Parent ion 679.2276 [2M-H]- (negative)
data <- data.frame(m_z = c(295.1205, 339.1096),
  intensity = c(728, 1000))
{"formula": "C17H16N4O4", "fragments": "339.1096 C17H15N4O4-; 295.1205 C16H15N4O2-", "smiles": "O=C(O)Cc1cccc(NC(=O)CCn2nc3ccccn3c2=O)c1", "instrument": "Bruker timsTOF Pro 2", "collision_energy": "20 eV", "ccs": "237.3"}
